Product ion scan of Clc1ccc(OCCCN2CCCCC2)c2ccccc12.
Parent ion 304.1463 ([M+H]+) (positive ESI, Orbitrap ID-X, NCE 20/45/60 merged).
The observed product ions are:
- s, > 30 %: 98.096 [C6H12N+], 304.146 [C18H23ClNO+]
- m, 5–30 %: 70.065 [C4H8N+], 84.081 [C5H10N+], 126.128 [C8H16N+]
- w, ≤ 5 %: 184.088, 191.026 [C11H8ClO+]
